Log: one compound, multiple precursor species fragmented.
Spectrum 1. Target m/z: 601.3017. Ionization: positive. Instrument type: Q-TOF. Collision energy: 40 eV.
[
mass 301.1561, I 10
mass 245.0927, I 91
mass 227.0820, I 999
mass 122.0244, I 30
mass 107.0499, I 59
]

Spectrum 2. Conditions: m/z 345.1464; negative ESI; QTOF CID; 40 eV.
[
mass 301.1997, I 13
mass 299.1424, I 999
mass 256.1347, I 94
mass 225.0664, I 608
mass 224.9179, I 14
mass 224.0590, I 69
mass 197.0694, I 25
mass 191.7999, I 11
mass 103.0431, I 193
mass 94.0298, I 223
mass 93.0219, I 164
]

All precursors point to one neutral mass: 300.1472 from 601.3017 as [2M+H]+; 300.1482 from 345.1464 as [M+HCOO]-.
FORMULA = C17H20N2O3
FRAGMENTS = from the [2M+H]+ precursor, 245.0927 C13H13N2O3+; 227.0820 C13H11N2O2+; 122.0244 C6H4NO2+; 107.0499 C7H7O+
NAME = N-{4-[(tert-butoxy)methyl]phenyl}-2-oxo-1,2-dihydropyridine-4-carboxamide
SMILES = [nH]1ccc(C(=O)Nc2ccc(COC(C)(C)C)cc2)cc1=O
